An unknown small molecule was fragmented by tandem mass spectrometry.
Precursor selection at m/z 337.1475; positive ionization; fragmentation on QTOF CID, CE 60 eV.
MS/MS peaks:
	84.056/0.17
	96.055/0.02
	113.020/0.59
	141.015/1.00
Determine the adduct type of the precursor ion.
[M+H]+
Neutral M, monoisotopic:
336.1398
Which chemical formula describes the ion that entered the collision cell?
C16H19F2N4O2+
What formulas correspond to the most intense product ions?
141.015 C7H3F2O+; 113.020 C6H3F2+; 84.056 C3H6N3+
Which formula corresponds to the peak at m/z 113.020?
C6H3F2+
How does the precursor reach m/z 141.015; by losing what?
C9H16N4O
What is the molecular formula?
C16H18F2N4O2
Count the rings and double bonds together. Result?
9
Which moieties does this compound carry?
amide, benzene ring, pyrazole, aryl fluoride
Output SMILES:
CC(C)(C)n1cc(NC(=O)CNC(=O)c2cc(F)cc(F)c2)cn1
